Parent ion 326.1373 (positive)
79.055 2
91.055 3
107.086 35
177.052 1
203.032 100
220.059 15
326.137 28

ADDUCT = [M+H-H2O]+
NEUTRAL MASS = 343.1395
CANDIDATE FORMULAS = C14H30ClNO2S2 (-0.2 ppm), C17H20F3NO3 (+3.1 ppm), C12H19ClFN9 (-8.8 ppm); 54 CHNOPSFCl formulas within 10 ppm
FORMULA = C17H20F3NO3
PRECURSOR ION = C17H19F3NO2+
FRAGMENTS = 220.059 C9H9F3NO2+; 203.032 C9H6F3O2+
GROUPS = amide, alcohol, benzene ring, trifluoromethyl
SMILES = O=C(NCC1(C2(O)CCC2)CC1)c1cccc(OCC(F)(F)F)c1
INSTRUMENT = Bruker timsTOF Pro 2
COLLISION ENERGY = 20 eV
CCS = 173.8
